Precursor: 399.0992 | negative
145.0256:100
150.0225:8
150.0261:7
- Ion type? [M-H]-
- what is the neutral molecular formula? C18H19F3N2O3S
- Detected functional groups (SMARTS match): aniline nitrogen, sulfonamide, benzene ring, morpholine, trifluoromethyl
- Deduced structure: O=S(=O)(c1cccc(NCc2ccccc2C(F)(F)F)c1)N1CCOCC1
- Which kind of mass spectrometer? Bruker timsTOF Pro 2
- Energy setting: 60 eV
- CCS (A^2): 184.7
